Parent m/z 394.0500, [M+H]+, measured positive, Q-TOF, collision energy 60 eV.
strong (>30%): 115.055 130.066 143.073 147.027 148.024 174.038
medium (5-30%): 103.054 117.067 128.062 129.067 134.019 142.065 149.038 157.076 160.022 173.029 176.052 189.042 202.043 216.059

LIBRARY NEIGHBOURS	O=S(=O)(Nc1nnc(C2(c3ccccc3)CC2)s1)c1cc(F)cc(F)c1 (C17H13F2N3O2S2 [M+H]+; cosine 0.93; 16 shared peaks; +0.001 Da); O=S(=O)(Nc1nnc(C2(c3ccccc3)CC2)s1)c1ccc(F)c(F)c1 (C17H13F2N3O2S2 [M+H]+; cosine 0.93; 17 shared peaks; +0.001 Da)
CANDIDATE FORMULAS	C17H13F2N3O2S2 (+2.5 ppm), C19H12ClN5OS (-6.1 ppm), C13H11ClF3N5O4 (-6.2 ppm), C10H10F2N7O6P (+7.4 ppm), C24H11NO3S (-8.2 ppm); 198 CHNOPSFCl formulas within 10 ppm
FORMULA	C17H13F2N3O2S2
FRAGMENTS	216.059 C11H10N3S+, 115.055 C9H7+, 103.054 C8H7+
GROUPS	sulfonamide, benzene ring, aryl fluoride
SMILES	Fc1cccc(F)c1S(=O)(=O)Nc1nnc(C2(c3ccccc3)CC2)s1
